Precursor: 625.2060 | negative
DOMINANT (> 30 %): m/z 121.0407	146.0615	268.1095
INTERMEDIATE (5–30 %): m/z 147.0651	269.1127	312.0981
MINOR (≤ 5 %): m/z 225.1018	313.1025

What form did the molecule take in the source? [2M-H]-
Monoisotopic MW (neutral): 313.1063
Chemical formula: C16H15N3O4
MS2 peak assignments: 268.1095 C15H14N3O2-, 146.0615 C9H8NO-, 121.0407 C6H5N2O-
IHD? 11
Which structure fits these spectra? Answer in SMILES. NC(=O)C(Cc1ccccc1)NC(=O)c1cccc(C(=O)O)n1
MS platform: Bruker timsTOF Pro 2
Which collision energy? 40 eV
CCS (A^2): 238.0
